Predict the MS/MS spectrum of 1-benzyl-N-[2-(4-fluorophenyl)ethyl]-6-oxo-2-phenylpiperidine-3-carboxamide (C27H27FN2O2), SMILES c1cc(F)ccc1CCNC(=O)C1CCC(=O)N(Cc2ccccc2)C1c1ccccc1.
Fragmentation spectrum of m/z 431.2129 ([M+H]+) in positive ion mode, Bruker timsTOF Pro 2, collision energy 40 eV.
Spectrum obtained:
Strong: 91.0546
Medium: 123.0609,143.0497,196.1124
Weak: 103.0546,117.0703,157.0654,185.0598,228.1185,266.1541
